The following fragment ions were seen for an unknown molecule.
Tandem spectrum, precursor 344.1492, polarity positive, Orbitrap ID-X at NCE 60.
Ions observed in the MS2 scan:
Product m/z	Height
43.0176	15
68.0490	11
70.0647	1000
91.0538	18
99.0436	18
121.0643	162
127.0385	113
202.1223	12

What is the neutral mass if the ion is [M+H]+? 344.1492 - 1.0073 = 343.1419 Da.
Within 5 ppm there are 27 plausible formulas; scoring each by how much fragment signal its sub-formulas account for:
C19H21NO5 -0.1 ppm, 100%
C14H22ClN5O3 +2.3 ppm, 100%
C13H22N5O4P +2.9 ppm, 100%
Equal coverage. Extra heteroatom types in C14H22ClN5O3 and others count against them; C19H21NO5 stands (-0.1 ppm, RDBE 10).
Main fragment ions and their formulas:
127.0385 C6H7O3+, loss of C13H15NO2
121.0643 C8H9O+, loss of C11H13NO4
70.0647 C4H8N+, loss of C15H14O5; pyrrolinium (proline/pyrrolidine immonium)
Cleaved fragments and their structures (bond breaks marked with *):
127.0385 *Oc1cc(C)oc(=O)c1
121.0643 *Cc1cccc(OC)c1
70.0647 *C1CCN(*)C1
The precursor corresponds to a C19H21NO5 species with structure COc1cccc(CC(=O)N2CCC(Oc3cc(C)oc(=O)c3)C2)c1.
